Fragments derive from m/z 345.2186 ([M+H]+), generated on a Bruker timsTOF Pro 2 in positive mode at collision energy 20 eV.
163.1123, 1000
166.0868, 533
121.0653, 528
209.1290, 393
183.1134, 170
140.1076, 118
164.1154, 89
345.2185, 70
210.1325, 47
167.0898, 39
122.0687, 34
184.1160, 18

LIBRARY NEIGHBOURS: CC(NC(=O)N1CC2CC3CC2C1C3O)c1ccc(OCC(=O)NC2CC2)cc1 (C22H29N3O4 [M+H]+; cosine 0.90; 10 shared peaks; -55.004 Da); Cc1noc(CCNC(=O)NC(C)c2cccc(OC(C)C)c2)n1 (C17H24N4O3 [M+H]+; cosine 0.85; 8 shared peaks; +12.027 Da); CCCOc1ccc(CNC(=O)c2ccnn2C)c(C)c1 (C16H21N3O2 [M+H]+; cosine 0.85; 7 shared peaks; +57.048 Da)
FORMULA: C20H28N2O3
FRAGMENTS: 166.0868 C9H12NO2+, 163.1123 C11H15O+, 121.0653 C8H9O+
SMILES: C1C2C3CCC(O3)C2CN1C(=O)NC(C)c1ccc(OC(C)C)cc1
